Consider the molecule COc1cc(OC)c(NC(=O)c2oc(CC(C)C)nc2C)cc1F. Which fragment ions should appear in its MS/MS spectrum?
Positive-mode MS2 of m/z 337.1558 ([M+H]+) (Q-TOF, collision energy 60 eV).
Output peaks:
s 30-100%: 84.082 / 97.053 [C5H7NO+] / 126.036 [C6H5FNO+] / 139.100 [C8H13NO+] / 154.031 [C7H5FNO2+] / 156.046 [C7H7FNO2+] / 182.026 [C8H5FNO3+] / 197.049
